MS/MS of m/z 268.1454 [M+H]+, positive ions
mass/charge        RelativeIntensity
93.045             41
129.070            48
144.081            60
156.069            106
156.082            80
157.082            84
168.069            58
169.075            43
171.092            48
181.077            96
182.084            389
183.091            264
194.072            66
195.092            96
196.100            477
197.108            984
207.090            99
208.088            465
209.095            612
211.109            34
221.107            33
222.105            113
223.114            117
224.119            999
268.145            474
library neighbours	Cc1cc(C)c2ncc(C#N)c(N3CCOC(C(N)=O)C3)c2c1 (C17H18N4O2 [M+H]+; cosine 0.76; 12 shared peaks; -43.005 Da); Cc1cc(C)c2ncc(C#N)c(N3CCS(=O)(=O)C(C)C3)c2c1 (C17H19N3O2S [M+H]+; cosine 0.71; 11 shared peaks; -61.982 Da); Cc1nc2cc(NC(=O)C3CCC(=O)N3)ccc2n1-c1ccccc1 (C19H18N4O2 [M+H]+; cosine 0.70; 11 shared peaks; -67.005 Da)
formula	C16H17N3O
smiles	Cc1cc(C)c2ncc(C#N)c(N3CCOCC3)c2c1
instrument	Bruker timsTOF Pro 2
collision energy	40 eV
ccs	162.3
